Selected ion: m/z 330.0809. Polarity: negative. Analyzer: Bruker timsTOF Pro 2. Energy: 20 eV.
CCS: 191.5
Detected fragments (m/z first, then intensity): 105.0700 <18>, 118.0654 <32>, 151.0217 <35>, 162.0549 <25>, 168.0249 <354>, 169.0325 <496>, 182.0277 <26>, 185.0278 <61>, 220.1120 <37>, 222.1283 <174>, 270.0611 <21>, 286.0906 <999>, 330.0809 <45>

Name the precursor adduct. [M-H]-. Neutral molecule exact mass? 331.0878. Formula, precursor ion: C17H16NO4S-. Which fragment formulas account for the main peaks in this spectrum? 286.0906 C16H16NO2S-; 169.0325 C8H9O2S-; 168.0249 C8H8O2S-; 151.0217 C8H7OS-; 118.0654 C8H8N-. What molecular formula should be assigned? C17H17NO4S. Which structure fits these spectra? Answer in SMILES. C(=O)(O)c1cccc2c1N(S(=O)(=O)c1cc(C)ccc1C)CC2.
